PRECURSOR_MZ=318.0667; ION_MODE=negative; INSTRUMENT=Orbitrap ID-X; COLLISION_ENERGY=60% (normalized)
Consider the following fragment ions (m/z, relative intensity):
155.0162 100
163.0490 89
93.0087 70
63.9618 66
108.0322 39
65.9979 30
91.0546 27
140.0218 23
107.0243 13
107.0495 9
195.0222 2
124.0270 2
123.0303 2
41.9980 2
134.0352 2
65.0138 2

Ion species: [M-H]-. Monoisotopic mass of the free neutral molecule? 319.0739. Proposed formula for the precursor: C13H12N5O3S-. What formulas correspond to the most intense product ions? 63.9618 O2S-. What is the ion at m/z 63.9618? O2S-. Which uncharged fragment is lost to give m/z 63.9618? C13H12N5O. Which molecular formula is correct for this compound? C13H13N5O3S. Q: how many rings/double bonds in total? 10. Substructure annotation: aniline nitrogen, sulfonamide, benzene ring, pyrimidine. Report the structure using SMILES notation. O=S(=O)(Nc1nc2nc(C)cc(=O)n2[nH]1)c1ccc(C)cc1.
